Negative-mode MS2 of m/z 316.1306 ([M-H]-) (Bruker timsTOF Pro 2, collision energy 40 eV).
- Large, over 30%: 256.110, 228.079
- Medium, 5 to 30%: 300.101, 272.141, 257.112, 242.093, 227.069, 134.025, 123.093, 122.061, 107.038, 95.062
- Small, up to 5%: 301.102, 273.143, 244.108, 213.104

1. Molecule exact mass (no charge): 317.1376
2. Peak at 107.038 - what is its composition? C6H5NO-
3. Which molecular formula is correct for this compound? C16H19N3O4
4. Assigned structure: c1cc(NC(=O)c2c(C)nn(CC)c2C)cc(OC)c1C(=O)O
